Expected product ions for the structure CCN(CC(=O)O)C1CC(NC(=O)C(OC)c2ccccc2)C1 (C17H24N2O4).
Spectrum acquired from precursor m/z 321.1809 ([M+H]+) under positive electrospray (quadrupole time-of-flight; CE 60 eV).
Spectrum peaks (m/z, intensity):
small (≤ 5 %): 130.0665,103.0546,110.0226,79.0543,84.0807,80.0495,68.0497,131.0861,127.0550
medium (5–30 %): 105.0338,105.0705,117.0577,93.0702,128.0621,115.0549,82.0652,143.0732
large (> 30 %): 121.0653,91.0546,77.0386
